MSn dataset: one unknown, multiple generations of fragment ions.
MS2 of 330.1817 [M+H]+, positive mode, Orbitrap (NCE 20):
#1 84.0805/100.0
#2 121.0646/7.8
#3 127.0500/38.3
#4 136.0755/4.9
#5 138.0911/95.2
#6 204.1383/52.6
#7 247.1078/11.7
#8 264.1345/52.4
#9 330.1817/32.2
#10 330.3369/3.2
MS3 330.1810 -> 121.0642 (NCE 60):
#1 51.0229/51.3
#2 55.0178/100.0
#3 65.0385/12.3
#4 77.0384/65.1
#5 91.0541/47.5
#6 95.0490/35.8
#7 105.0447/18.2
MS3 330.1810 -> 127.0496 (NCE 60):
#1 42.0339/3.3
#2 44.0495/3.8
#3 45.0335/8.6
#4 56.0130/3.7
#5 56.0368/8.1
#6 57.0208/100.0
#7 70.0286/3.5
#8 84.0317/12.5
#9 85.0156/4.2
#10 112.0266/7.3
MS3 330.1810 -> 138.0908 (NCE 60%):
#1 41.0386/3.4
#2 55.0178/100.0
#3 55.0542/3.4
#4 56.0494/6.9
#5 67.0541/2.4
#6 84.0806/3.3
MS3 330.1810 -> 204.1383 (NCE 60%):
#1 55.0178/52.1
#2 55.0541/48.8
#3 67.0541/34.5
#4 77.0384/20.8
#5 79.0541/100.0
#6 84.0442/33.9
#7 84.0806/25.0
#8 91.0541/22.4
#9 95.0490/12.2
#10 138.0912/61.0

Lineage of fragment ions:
C18H24N3O3+ -(C10H15N3O2)-> C8H9O+
C18H24N3O3+ -(C13H17NO)-> C5H7N2O2+
C18H24N3O3+ -(C10H12N2O2)-> C8H12NO+
C18H24N3O3+ -(C5H6N2O2)-> C13H18NO+
1. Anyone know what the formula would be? C18H23N3O3
2. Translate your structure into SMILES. O(c1ncc(OC)cn1)C1CCN(C(=O)C2CC3C=CC2C3)CC1
3. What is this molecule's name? 2-[(1-{bicyclo[2.2.1]hept-5-ene-2-carbonyl}piperidin-4-yl)oxy]-5-methoxypyrimidine
